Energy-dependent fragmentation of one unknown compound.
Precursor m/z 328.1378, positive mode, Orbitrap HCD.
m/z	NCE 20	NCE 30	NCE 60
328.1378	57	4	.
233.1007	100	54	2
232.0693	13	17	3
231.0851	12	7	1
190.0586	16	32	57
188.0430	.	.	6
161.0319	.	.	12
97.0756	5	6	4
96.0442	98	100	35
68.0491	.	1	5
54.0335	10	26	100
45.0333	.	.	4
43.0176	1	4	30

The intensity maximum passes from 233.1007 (C9H12F3N4+) at low energy to 54.0335 (C3H4N+) at high energy.
1. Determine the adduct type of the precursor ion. [M+H]+
2. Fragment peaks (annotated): 233.1007 C9H12F3N4+, 231.0851 C9H10F3N4+, 190.0586 C7H7F3N3+, 161.0319 C6H4F3N2+, 96.0442 C5H6NO+, 54.0335 C3H4N+
3. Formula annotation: C14H16F3N5O
4. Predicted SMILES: Cc1oncc1CN1CCN(c2nccc(C(F)(F)F)n2)CC1
